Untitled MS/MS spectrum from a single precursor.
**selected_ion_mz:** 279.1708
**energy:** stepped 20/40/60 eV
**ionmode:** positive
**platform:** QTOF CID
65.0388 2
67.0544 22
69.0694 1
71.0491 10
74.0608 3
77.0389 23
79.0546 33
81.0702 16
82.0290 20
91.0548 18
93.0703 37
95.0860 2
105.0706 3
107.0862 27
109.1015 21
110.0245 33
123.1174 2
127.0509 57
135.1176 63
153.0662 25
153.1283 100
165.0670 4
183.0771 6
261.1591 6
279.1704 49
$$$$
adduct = [M+H]+
formula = C15H22N2O3
name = N-{1-oxaspiro[5.5]undecan-4-yl}-2-(1,2-oxazol-3-yl)acetamide
smiles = n1occc1CC(=O)NC1CCOC2(CCCCC2)C1
